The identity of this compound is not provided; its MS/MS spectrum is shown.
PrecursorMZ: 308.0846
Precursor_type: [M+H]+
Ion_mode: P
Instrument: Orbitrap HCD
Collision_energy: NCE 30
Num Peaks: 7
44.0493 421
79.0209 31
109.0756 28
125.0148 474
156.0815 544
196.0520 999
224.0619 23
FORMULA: C16H15ClFNO2
SMILES: c1cc(CC(=O)NCCOc2ccc(F)cc2)ccc1Cl
